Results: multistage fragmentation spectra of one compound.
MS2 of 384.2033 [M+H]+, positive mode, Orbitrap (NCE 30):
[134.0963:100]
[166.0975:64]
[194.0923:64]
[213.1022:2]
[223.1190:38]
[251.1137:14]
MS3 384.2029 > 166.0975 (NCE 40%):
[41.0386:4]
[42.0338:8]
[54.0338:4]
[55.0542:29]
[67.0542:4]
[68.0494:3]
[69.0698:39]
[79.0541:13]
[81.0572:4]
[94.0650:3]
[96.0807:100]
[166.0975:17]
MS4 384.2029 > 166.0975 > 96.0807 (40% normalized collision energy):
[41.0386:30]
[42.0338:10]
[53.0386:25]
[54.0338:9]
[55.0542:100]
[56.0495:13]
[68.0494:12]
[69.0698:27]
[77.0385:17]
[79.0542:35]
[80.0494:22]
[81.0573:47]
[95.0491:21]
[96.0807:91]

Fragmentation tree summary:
C20H26N5O3+ -(C12H14N2O2)-> C8H12N3O+
Formula: C20H25N5O3
Smiles: O=C(Cn1nc2n(c1=O)CCCCC2)NCC(=O)N1CCc2ccccc2C1
